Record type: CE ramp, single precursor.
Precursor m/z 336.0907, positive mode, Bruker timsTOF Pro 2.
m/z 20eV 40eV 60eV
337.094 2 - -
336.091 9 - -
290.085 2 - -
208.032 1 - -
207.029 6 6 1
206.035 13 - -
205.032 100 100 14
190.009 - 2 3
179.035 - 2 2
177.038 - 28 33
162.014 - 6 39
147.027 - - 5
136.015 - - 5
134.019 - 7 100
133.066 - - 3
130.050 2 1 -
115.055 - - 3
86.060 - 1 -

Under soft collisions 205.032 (C11H9O2S+) leads; under hard collisions 134.019 (C8H6S+) leads.
{"adduct": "[M+H]+", "fragments": "205.032 C11H9O2S+, 177.038 C10H9OS+, 162.014 C9H6OS+, 134.019 C8H6S+", "formula": "C16H17NO5S", "smiles": "COc1ccc2sc(C(=O)N3CCOC(C(=O)O)C3)c(C)c2c1"}
